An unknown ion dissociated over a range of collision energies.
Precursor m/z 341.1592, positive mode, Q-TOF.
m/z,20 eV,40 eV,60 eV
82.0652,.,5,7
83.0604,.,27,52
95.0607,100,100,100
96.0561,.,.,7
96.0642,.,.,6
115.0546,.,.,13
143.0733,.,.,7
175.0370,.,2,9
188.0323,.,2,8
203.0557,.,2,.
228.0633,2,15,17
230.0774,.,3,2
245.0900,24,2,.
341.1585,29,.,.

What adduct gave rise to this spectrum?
[M+H]+
Product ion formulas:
245.0900 C11H12F3N2O+; 228.0633 C11H9F3NO+; 115.0546 C9H7+; 95.0607 C5H7N2+; 83.0604 C4H7N2+
State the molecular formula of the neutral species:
C16H19F3N4O
Tentative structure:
Cn1nccc1CNC1CCN(c2cccc(OC(F)(F)F)c2)C1
